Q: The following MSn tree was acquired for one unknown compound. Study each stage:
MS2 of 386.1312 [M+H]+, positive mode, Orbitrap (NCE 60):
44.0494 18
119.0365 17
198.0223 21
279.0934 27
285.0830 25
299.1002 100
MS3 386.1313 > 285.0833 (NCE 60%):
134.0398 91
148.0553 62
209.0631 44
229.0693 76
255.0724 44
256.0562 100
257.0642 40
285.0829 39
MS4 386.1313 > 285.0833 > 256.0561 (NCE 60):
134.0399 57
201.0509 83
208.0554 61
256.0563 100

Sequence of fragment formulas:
C20H18F2N3O3+ -(C4H7NO2)-> C16H11F2N2O+ -(CH3N)-> C15H8F2NO+
Q: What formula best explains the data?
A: C20H17F2N3O3
Q: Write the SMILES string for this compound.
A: O=C(O)c1cn(-c2ccc(F)cc2)c2cc(N3CCNCC3)c(F)cc2c1=O
Q: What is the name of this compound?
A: Sarafloxacin
